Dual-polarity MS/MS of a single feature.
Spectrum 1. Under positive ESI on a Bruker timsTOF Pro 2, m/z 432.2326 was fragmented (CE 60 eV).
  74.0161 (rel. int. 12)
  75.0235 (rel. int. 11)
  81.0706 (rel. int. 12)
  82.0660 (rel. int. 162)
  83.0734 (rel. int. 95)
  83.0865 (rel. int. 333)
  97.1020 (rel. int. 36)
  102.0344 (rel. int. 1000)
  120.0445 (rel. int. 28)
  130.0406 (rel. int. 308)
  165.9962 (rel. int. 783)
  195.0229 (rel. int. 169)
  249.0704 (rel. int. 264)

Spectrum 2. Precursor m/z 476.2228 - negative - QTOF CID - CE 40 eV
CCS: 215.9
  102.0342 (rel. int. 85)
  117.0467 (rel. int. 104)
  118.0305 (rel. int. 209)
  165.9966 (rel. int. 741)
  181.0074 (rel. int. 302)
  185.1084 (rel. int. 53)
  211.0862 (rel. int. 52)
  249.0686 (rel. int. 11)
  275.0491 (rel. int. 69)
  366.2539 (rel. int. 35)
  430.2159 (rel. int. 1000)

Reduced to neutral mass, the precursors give 431.2253 from 432.2326 as [M+H]+, 431.2246 from 476.2228 as [M+HCOO]-.
1. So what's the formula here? C23H33N3O3S
2. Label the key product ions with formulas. from the [M+HCOO]- precursor, 430.2159 C23H32N3O3S-, 275.0491 C13H11N2O3S-, 181.0074 C7H5N2O2S-, 165.9966 C7H4NO2S-, 102.0342 C7H4N-
3. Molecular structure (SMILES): CC1(C)CC(NC(=O)C2CCN(S(=O)(=O)c3ccc(C#N)cc3)CC2)CC(C)(C)C1
4. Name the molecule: 1-(4-cyanobenzenesulfonyl)-N-(3,3,5,5-tetramethylcyclohexyl)piperidine-4-carboxamide
